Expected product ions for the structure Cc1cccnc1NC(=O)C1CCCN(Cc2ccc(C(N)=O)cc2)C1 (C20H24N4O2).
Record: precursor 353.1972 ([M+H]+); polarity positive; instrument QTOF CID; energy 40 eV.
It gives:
134.060/1000 C8H8NO+;109.076/443 C6H9N2+;106.065/346 C7H8N+;217.134/279 C13H17N2O+;245.129/214 C14H17N2O2+;163.087/187 C9H11N2O+;175.087/177 C10H11N2O+;203.119/110 C12H15N2O+;121.076/97 C7H9N2+;177.103/85 C10H13N2O+;191.118/83 C11H15N2O+;228.102/81 C14H14NO2+;92.050/68 C6H6N+;189.067/65;161.071/63 C9H9N2O+;135.092/45 C8H11N2+
